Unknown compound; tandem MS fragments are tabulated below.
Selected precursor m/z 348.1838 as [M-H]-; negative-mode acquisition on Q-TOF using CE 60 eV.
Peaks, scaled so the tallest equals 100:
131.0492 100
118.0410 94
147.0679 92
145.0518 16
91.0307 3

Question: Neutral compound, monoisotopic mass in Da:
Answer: 349.1903
Question: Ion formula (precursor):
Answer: C20H22N5O-
Question: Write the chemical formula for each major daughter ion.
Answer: 147.0679 C7H7N4-, 145.0518 C7H5N4-, 131.0492 C9H7O-, 118.0410 C6H4N3-
Question: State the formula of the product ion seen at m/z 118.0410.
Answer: C6H4N3-
Question: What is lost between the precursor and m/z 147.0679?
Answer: C13H15NO
Question: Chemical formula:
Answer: C20H23N5O
Question: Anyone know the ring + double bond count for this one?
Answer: 12
Question: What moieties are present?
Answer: amide, tertiary amine, benzene ring, pyridine, piperidine, imidazole
Question: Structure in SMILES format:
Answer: O=C(NCc1nc2cccnc2[nH]1)C1CCCCN1Cc1ccccc1
